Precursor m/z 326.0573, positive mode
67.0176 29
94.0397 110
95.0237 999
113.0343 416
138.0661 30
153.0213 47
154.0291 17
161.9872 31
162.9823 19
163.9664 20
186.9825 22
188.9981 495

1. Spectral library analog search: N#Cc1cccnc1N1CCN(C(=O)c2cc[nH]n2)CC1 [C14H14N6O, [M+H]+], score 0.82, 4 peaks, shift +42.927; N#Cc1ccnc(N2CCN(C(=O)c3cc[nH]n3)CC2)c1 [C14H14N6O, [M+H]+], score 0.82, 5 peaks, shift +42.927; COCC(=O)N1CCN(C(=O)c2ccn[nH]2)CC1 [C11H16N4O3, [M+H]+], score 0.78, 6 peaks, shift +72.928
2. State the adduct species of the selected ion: [M+H]+
3. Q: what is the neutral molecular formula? C13H13Cl2N5O
4. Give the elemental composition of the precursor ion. C13H14Cl2N5O+
5. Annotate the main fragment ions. 188.9981 C7H7Cl2N2+; 153.0213 C7H6ClN2+; 138.0661 C6H8N3O+; 95.0237 C4H3N2O+; 94.0397 C4H4N3+
6. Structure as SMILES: O=C(c1ccn[nH]1)N1CCN(c2ncc(Cl)cc2Cl)CC1
7. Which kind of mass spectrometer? Orbitrap ID-X
8. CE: 60% (normalized)
